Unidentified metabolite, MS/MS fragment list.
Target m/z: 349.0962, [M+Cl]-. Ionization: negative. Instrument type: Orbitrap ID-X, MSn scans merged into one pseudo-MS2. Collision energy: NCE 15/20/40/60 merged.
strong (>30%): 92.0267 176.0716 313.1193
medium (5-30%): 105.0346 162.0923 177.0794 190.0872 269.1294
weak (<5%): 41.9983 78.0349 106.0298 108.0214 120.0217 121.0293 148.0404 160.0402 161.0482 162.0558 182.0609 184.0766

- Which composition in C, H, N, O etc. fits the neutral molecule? C17H18N2O4
- Structure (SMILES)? CC(C)(NC(=O)c1cccc(OCc2cccnc2)c1)C(=O)O
